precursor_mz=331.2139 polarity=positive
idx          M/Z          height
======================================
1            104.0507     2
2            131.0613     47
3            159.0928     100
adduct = [M+H]+
formula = C18H26N4O2
fragments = 159.0928 C10H11N2+, 131.0613 C8H7N2+
smiles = CCn1nc(CN2CCCC(O)(CC(=O)NC)C2)c2ccccc21
instrument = Bruker timsTOF Pro 2
collision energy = 40 eV
ccs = 180.3
